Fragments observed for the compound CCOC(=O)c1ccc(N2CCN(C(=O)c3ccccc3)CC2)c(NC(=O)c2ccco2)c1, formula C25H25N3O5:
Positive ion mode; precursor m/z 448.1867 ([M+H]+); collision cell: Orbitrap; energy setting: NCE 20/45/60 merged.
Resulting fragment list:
strong (>30%): 105.033 [C7H5O+] 448.186 [C25H26N3O5+]
medium (5-30%): 95.013 [C5H3O2+] 95.049 148.076 [C9H10NO+] 174.091 [C11H12NO+]
weak (<5%): 77.038 [C6H5+] 326.150 [C18H20N3O3+]
